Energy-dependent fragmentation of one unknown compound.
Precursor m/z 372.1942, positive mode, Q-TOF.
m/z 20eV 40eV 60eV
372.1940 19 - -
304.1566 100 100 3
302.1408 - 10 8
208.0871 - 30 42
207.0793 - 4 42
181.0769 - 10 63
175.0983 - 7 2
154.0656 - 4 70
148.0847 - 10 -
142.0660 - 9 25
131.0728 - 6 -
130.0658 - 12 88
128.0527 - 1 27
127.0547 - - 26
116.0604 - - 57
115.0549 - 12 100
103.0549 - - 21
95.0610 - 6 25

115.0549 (C9H7+) becomes the base peak at high energy, while 304.1566 (C18H18N5+) holds that role at low energy.
adduct: [M+H]+
fragments: 304.1566 C18H18N5+; 302.1408 C18H16N5+; 208.0871 C13H10N3+; 207.0793 C13H9N3+; 181.0769 C12H9N2+; 154.0656 C11H8N+; 142.0660 C10H8N+; 130.0658 C9H8N+
formula: C21H21N7
smiles: c1(N2Cc3ccccc3C(n3cccn3)C2)cncc(-n2nc(C)cc2C)n1
